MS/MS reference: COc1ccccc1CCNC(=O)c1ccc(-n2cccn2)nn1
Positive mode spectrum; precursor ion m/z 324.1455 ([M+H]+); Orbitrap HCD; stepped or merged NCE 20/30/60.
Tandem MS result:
> 30 %: 135.080 [C9H11O+], 105.069 [C8H9+]
5–30 %: 324.145 [C17H18N5O2+], 79.054 [C6H7+], 103.054 [C8H7+], 120.057
≤ 5 %: 95.049 [C6H7O+], 94.040 [C4H4N3+]
